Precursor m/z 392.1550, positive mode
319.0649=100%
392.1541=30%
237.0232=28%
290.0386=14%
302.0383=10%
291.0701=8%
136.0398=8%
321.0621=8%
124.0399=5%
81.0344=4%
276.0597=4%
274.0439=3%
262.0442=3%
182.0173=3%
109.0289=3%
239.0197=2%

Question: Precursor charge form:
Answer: [M+H]+
Question: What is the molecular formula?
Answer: C20H23ClFN3O2
Question: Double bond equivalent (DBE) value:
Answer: 10
Question: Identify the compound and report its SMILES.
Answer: CCN(CC)Cc1ccc(C(=O)NCCc2c[nH]c3cc(F)c(Cl)cc23)o1
Question: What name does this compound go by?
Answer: N-[2-(5-chloro-6-fluoro-1H-indol-3-yl)ethyl]-5-[(diethylamino)methyl]furan-2-carboxamide
Question: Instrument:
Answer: Bruker timsTOF Pro 2
Question: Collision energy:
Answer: 20 eV
Question: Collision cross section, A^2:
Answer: 183.5
